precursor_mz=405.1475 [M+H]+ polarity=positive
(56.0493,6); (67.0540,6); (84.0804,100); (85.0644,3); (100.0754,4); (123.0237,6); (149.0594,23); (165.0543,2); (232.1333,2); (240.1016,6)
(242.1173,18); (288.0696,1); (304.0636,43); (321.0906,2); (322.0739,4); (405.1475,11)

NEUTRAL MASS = 404.1406
CANDIDATE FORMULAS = C20H24N2O5S (-0.9 ppm), C15H23Cl2FN8 (-1.1 ppm), C17H26Cl2F4N2 (-1.7 ppm), C14H29ClN2O7S (+4.5 ppm); 83 CHNOPSFCl formulas within 5 ppm
FORMULA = C20H24N2O5S
FRAGMENTS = 304.0636 C15H14NO4S+, 242.1173 C15H16NO2+, 240.1016 C15H14NO2+, 149.0594 C9H9O2+, 100.0754 C5H10NO+, 84.0804 C5H10N+, 67.0540 C5H7+, 56.0493 C3H6N+
SMILES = CCOc1cccc(C(=O)Nc2ccc(S(=O)(=O)NCC3CCCO3)cc2)c1
NAME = 3-ethoxy-N-(4-{[(tetrahydro-2-furanylmethyl)amino]sulfonyl}phenyl)benzamide
INSTRUMENT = Orbitrap ID-X
COLLISION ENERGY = NCE 20%
